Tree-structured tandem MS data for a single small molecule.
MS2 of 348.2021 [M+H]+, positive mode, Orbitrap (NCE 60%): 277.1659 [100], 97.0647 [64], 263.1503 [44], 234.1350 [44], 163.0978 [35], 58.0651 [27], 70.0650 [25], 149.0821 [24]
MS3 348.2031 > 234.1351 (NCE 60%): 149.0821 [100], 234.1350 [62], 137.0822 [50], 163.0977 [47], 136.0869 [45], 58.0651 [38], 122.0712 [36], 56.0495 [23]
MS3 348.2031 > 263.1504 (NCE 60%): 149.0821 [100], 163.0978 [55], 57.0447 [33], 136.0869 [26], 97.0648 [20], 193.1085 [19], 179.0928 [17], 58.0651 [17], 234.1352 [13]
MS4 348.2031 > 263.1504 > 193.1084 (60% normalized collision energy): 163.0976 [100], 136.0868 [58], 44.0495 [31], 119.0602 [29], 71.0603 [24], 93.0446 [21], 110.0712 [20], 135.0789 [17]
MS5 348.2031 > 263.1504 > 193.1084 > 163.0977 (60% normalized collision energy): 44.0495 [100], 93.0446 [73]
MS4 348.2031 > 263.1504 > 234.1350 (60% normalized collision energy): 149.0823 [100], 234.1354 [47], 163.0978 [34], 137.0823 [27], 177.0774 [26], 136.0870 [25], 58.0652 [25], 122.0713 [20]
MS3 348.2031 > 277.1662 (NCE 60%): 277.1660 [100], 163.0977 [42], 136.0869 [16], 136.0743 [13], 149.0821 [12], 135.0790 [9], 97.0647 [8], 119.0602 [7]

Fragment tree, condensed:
C17H26N5O3+ -(C6H10O2)-> C11H16N5O+
C17H26N5O3+ -(C4H7NO)-> C13H19N4O2+ -(C4H6O)-> C9H13N4O+ -(CH2O)-> C8H11N4+
C17H26N5O3+ -(C4H7NO)-> C13H19N4O2+ -(HN2)-> C13H18N2O2+
C17H26N5O3+ -(C3H5NO)-> C14H21N4O2+
1. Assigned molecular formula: C17H25N5O3
2. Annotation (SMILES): CN1CCN(c2cc(N3CCOC4(CCCOC4)C3)ncn2)CC1=O
